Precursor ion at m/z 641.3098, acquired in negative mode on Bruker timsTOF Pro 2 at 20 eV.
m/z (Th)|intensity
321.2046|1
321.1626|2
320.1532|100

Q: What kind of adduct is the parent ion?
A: [2M-H]-
Q: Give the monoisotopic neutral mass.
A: 321.1590
Q: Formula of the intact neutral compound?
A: C18H19N5O
Q: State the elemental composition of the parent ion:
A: C36H37N10O2-
